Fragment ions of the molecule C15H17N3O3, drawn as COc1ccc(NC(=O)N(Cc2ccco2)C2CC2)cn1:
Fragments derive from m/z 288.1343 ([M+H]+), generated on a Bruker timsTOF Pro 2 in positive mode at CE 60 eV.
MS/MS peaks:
BEGIN PEAKS
• [151.0510,39%]
• [136.0272,100%]
• [119.0242,89%]
• [108.0320,86%]
• [91.0292,32%]
• [81.0333,5%]
• [80.0369,26%]
• [76.0183,11%]
END PEAKS
Ion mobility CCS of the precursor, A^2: 168.7
